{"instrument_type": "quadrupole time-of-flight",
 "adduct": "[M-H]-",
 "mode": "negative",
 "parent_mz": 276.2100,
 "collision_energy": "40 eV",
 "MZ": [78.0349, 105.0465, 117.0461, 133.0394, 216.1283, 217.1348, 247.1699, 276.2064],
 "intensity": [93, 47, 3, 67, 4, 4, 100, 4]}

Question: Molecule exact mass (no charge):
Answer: 277.2154
Question: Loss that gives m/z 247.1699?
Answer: C2H5
Question: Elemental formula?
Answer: C16H27N3O
Question: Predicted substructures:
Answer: amide; secondary amine; pyridine
Question: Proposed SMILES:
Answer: CCC(NC(=O)C(CC(C)(C)C)NC)c1ccncc1
